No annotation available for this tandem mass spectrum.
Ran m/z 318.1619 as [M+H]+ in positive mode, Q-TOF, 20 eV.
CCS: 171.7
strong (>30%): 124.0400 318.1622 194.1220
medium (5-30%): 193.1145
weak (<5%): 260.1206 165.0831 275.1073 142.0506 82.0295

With [M+H]+ as the ion type, we get M = 318.1619 - 1.0073 = 317.1546.
Accurate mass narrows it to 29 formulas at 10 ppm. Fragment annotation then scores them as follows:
C18H24NO2P +0.5 ppm, 99%
C14H21F2N3O3 -1.5 ppm, 96%
C17H20FN3O2 +2.1 ppm, 97%
C12H21ClFN7 +4.8 ppm, 98%
C12H23N5O3S +7.8 ppm, 100%
Fragments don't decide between C17H20FN3O2 and C12H23N5O3S here. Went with C17H20FN3O2 (+2.1 ppm, RDBE 9).
Annotated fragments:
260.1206 C14H15FN3O+, loss of C3H6O
194.1220 C11H15FN2+, loss of C6H6NO2
193.1145 C11H14FN2+, loss of C6H7NO2
165.0831 C9H10FN2+, loss of C8H11NO2
124.0400 C6H6NO2+, loss of C11H15FN2
Substructure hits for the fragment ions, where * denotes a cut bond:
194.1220 *N1CCN(CCC)c2ccc(F)cc21
193.1145 *N1CCN(CCC)c2ccc(F)cc21
165.0831 *CN1CCN(*)c2cc(F)ccc21
124.0400 *C(=O)c1nc(C)oc1C
Our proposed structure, CCCN1CCN(C(=O)c2nc(C)oc2C)c2cc(F)ccc21, matches the formula C17H20FN3O2.
